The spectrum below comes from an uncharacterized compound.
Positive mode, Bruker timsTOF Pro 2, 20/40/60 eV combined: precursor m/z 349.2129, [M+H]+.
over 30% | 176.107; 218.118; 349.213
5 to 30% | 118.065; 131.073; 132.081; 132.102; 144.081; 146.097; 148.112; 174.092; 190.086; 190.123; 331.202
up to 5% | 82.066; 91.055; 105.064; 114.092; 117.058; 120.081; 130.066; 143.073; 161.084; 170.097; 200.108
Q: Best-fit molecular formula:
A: C19H28N2O4
Q: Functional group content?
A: amide; alcohol; methoxy; aniline nitrogen; benzene ring; morpholine; pyrrolidine
Q: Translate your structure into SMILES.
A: COC1CC(CO)N(C(=O)CCc2ccccc2N2CCOCC2)C1
